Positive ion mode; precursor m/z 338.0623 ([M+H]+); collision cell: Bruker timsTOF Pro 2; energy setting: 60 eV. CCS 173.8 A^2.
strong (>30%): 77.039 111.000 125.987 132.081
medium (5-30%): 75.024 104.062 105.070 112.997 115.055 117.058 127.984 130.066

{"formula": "C16H16ClNO3S", "smiles": "COc1cc(S(=O)(=O)N2CCc3ccccc3C2)ccc1Cl"}
